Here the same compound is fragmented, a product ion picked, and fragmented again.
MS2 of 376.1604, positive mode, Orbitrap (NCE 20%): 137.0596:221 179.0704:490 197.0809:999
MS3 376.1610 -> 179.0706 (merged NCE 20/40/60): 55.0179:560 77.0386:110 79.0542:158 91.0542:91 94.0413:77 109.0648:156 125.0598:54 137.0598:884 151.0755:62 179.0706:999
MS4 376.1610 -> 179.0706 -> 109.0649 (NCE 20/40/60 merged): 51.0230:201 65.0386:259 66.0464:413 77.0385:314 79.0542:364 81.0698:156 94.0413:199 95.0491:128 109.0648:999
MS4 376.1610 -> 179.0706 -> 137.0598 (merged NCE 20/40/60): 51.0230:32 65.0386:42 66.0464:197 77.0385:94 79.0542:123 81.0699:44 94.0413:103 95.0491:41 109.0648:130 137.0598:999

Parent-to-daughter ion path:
C16H26NO9+ -(C6H15NO6)-> C10H11O3+ -(C3H2O2)-> C7H9O+
C16H26NO9+ -(C6H15NO6)-> C10H11O3+ -(C2H2O)-> C8H9O2+
adduct: [M+NH4]+
formula: C16H22O9
class: Carbohydrates and carbohydrate conjugates
smiles: COc1ccc(CCC(=O)O)c(OC2OC(CO)C(O)C(O)C2O)c1
